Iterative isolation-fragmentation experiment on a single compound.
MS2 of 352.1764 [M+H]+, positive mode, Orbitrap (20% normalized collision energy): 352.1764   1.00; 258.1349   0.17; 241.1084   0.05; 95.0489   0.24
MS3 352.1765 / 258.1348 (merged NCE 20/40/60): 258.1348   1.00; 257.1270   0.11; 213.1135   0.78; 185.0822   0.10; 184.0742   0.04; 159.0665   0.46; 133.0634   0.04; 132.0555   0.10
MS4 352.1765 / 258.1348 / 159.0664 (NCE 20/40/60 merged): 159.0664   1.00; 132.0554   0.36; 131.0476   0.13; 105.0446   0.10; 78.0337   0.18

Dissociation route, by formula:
C19H22N5O2+, minus C6H6O gives C13H16N5O+, minus C5H9NO gives C8H7N4+
Formula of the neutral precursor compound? C19H21N5O2. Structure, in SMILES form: Cc1ccc(CNC(=O)C2CCN(c3cnc4nccnc4c3)CC2)o1. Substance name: N-[(5-METHYLFURAN-2-YL)METHYL]-1-{PYRIDO[2,3-B]PYRAZIN-7-YL}PIPERIDINE-4-CARBOXAMIDE.
